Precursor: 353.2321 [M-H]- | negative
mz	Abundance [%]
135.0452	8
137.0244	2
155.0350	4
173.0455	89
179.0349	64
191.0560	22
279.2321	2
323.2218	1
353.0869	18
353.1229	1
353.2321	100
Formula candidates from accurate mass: C14H35N4O4P (-0.6 ppm), C13H31FN6O4 (+0.8 ppm), C18H36F2O2S (-2.9 ppm), C20H34O5 (-3.5 ppm), C14H32F2N6S (+4.7 ppm); 12 CHNOPSFCl formulas within 5 ppm. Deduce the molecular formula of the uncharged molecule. C20H34O5. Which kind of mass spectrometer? Orbitrap ID-X. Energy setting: NCE 20%.
